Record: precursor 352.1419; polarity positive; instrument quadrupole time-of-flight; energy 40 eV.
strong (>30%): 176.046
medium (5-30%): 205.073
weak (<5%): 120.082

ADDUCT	[M+H]+
NEUTRAL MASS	351.1331
CANDIDATE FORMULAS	C18H17N5O3 (+4.2 ppm), C9H23ClFN5O6 (+7.2 ppm), C11H24ClF2N3O5 (-7.5 ppm), C10H16F3N9O2 (-9.3 ppm); 62 CHNOPSFCl formulas within 10 ppm
FORMULA	C18H17N5O3
GROUPS	amide; benzene ring; pyridine; pyrazole
SMILES	Cn1ncc2c(O)c(C(=O)NCC(=O)N3CCc4ccccc43)cnc21
